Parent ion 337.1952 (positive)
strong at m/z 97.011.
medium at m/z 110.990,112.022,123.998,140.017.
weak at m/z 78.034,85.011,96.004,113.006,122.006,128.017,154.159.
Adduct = [M+H]+
Candidate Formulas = C18H28N2O2S (+2.3 ppm), C23H25FO (-3.0 ppm), C15H26F2N2O4 (+5.5 ppm), C17H27F3O3 (-9.8 ppm); 32 CHNOPSFCl formulas within 10 ppm
Formula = C18H28N2O2S
Precursor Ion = C18H29N2O2S+
Fragments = 112.022 C5H6NS+, 110.990 C5H3OS+, 97.011 C5H5S+
Smiles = CC(=O)NCc1ccc(C(=O)N(CC(C)C)C2CCCCC2)s1
Instrument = Bruker timsTOF Pro 2
Collision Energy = 60 eV
Ccs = 182.6
